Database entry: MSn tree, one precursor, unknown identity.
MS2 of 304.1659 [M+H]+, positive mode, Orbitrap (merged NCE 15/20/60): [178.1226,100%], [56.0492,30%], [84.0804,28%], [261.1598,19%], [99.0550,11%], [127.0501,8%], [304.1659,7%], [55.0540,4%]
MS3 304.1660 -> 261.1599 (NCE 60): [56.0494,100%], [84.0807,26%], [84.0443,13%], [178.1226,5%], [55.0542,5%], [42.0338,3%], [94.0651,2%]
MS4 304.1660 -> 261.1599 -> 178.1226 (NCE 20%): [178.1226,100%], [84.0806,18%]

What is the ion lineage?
C16H22N3O3+ -(CHNO)-> C15H21N2O2+ -(C4H5NO)-> C11H16NO+
Formula: C16H21N3O3
Smiles: c1(O)ccc(C2CCN(C(=O)C3(NC(N)=O)CC3)CC2)cc1
